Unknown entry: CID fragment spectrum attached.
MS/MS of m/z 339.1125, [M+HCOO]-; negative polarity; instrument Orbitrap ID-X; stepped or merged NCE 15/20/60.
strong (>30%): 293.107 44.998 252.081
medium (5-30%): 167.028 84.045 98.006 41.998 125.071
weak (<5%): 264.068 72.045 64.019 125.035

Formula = C13H18N4O2S
Smiles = CCc1onc(C)c1NC(=O)NC(C)c1ncc(C)s1
